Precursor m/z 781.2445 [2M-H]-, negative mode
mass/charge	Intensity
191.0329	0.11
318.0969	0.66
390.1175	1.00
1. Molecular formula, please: C20H22FNO4S
2. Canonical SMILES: Cc1sc(C(=O)N(CCC(=O)O)C2CCOCC2)cc1-c1ccc(F)cc1
3. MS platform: Bruker timsTOF Pro 2
4. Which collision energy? 40 eV
5. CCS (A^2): 268.7
